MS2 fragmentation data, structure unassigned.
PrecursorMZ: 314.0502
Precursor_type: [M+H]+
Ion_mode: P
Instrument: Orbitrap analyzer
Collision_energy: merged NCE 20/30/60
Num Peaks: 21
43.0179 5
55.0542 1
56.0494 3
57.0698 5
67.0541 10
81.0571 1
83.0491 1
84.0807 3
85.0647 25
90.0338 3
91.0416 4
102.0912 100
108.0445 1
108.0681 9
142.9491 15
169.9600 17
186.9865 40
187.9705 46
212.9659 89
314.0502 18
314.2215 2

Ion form [M+H]+; neutral M computed as 314.0502 - 1.0073 = 313.0429.
Allowing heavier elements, C12H16BrN3O2 fits at +1.1 ppm (RDBE 6).
How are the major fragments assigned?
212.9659 C7H6BrN2O+, loss of C5H11NO
186.9865 C6H8BrN2+, loss of C6H9NO2
169.9600 C6H5BrN+, loss of C6H12N2O2
108.0681 C6H8N2+, loss of C6H9BrNO2
102.0912 C5H12NO+, loss of C7H5BrN2O
85.0647 C5H9O+, loss of C7H8BrN3O
67.0541 C5H7+, loss of C7H10BrN3O2
Parts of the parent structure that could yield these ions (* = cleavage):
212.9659 *C(=O)Nc1ccc(Br)c(C)n1
186.9865 *Nc1ccc(Br)c(C)n1
169.9600 *c1ccc(Br)c(C)n1
108.0681 *Nc1ccc(*)c(C)n1
We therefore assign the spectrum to c1(C)nc(NC(=O)NCC2CCCO2)ccc1Br, a compound of formula C12H16BrN3O2.
